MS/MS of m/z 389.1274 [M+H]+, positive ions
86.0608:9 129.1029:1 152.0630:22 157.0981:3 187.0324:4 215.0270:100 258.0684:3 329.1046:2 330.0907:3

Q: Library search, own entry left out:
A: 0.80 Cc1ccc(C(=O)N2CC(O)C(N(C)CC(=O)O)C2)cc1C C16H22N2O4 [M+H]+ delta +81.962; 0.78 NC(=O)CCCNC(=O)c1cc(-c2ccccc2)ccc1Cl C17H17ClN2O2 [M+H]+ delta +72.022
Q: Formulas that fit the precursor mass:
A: C17H24O8S (+2.4 ppm), C20H21ClN2O4 (+2.9 ppm), C19H21N2O5P (+3.4 ppm), C18H17FN4O5 (+4.7 ppm); 151 CHNOPSFCl formulas within 10 ppm
Q: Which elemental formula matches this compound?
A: C20H21ClN2O4
Q: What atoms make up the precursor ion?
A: C20H22ClN2O4+
Q: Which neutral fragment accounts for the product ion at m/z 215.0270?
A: C7H14N2O3
Q: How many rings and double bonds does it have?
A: 11
Q: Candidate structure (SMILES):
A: CC(=O)NCCN(C(=O)c1cc(-c2ccccc2)ccc1Cl)C(C)C(=O)O
Q: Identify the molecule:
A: 2-(1-{4-chloro-[1,1'-biphenyl]-3-yl}-N-(2-acetamidoethyl)formamido)propanoic acid
Q: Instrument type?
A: Bruker timsTOF Pro 2
Q: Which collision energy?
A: 40 eV
Q: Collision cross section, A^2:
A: 192.2
